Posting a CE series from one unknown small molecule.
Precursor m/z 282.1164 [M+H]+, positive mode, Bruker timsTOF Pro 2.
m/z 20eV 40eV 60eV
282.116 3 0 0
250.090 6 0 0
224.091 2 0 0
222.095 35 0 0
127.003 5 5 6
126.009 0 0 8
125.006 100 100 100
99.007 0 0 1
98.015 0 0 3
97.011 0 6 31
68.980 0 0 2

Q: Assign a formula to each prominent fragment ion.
222.095 C12H16NOS+; 125.006 C6H5OS+; 97.011 C5H5S+
Neutral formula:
C14H19NO3S
SMILES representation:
COC(=O)C1(NC(=O)c2sccc2C)CCCCC1
